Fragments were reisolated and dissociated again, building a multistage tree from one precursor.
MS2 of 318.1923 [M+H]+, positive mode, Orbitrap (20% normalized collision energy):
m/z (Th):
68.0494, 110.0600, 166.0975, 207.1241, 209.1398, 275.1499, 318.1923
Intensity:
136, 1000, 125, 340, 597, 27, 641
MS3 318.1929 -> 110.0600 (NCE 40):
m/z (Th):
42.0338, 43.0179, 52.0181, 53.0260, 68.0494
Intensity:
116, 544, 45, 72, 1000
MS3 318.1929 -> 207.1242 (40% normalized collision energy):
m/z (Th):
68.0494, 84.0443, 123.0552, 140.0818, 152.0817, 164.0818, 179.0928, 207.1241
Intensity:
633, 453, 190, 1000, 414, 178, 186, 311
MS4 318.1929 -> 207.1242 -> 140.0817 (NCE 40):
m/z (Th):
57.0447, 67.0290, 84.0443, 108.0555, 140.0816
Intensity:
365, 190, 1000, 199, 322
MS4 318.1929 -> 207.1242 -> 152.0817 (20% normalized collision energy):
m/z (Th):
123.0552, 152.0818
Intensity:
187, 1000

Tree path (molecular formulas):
C16H24N5O2+ -(C10H16N4O)-> C6H8NO+
C16H24N5O2+ -(C6H9NO)-> C10H15N4O+ -(C4H5N)-> C6H10N3O+
C16H24N5O2+ -(C6H9NO)-> C10H15N4O+ -(C3H5N)-> C7H10N3O+
Which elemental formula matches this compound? C16H23N5O2
Deduced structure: COc1cc(C)nc(N2CCN(Cc3c(C)noc3C)CC2)n1
